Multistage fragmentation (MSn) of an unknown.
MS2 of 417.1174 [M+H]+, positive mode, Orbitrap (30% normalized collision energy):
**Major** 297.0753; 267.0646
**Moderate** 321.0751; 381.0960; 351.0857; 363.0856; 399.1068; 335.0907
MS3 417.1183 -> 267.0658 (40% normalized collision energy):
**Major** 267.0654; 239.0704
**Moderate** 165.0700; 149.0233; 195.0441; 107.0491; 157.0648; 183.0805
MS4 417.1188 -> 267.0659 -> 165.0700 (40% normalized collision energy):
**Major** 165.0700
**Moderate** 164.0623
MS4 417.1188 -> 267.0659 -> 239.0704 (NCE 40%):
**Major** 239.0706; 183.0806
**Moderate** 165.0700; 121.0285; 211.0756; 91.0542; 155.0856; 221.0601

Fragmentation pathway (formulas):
C21H21O9+ -(C5H10O5)-> C16H11O4+ -(CO)-> C15H11O3+
Q: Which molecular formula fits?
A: C21H20O9
Q: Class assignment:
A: Isoflavonoid C-glycosides
Q: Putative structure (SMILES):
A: O=c1c(-c2ccc(O)cc2)coc2c(C3OC(CO)C(O)C(O)C3O)c(O)ccc12
Q: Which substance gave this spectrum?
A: Puerarin
Q: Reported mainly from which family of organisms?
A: Fabaceae
